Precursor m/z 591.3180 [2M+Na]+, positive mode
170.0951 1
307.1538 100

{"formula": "C16H20N4O", "precursor_ion": "C32H40N8NaO2+", "fragments": "307.1538 C16H20N4NaO+", "smiles": "CCn1cc(NC(=O)N(C)C2Cc3ccccc3C2)cn1", "name": "1-(2,3-dihydro-1H-inden-2-yl)-3-(1-ethyl-1H-pyrazol-4-yl)-1-methylurea", "instrument": "Bruker timsTOF Pro 2", "collision_energy": "20/40/60 eV combined", "ccs": "230.9"}
